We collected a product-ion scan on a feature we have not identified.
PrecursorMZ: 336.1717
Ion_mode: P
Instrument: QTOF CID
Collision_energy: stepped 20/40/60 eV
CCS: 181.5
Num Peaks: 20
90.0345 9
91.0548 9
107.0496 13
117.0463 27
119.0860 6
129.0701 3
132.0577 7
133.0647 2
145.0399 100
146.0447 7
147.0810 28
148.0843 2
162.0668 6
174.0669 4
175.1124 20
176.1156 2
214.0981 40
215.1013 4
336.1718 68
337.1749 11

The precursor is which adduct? [M+H]+
Composition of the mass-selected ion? C20H22N3O2+
Fragment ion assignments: 214.0981 C12H12N3O+, 175.1124 C12H15O+, 147.0810 C10H11O+, 145.0399 C8H5N2O+, 117.0463 C7H5N2+
Which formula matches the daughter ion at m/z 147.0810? C10H11O+
Hallmark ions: 91.0548 = benzyl/tropylium
What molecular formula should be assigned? C20H21N3O2
What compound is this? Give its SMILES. CCOc1ccc(C2CCCN2C(=O)c2cn3ccccc3n2)cc1
